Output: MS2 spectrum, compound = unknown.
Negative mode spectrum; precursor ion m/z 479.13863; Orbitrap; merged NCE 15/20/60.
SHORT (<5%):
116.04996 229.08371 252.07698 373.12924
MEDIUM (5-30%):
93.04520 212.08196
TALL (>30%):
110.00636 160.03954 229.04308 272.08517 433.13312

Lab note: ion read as [M+HCOO]-, so M = 479.13863 - 44.9982 = 434.1404 Da.
Formula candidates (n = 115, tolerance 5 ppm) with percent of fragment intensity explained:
C20H26ClF3N2OS -0.5 ppm, 92%
C13H20F2N10O3S -1.0 ppm, 100%
C21H24F2N4S2 -1.4 ppm, 100%
C23H22N4O3S -1.9 ppm, 100%
C23H22N4O3S and C21H24F2N4S2 explain the fragments about equally well. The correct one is C23H22N4O3S (-1.9 ppm, RDBE 15).
Annotated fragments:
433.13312 C23H21N4O3S-, loss of formic acid from the adduct (CH2O2)
272.08517 C14H14N3OS-, loss of C10H9NO4
229.04308 C12H9N2OS-, loss of C12H14N2O4
110.00636 C5H4NS-, loss of C19H19N3O5
93.04520 C5H5N2-, loss of C19H18N2O5S
Rough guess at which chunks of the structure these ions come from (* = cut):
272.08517 *NCCSc1ccc(C(=O)Nc2ccccc2)cn1
229.04308 *Sc1ccc(C(=O)Nc2ccccc2)cn1
110.00636 *Sc1ccc(*)cn1
Top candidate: N-PHENYL-6-({2-[2-(PHENYLFORMAMIDO)ACETAMIDO]ETHYL}SULFANYL)PYRIDINE-3-CARBOXAMIDE, C23H22N4O3S, SMILES O=C(CNC(=O)c1ccccc1)NCCSc1ccc(C(=O)Nc2ccccc2)cn1
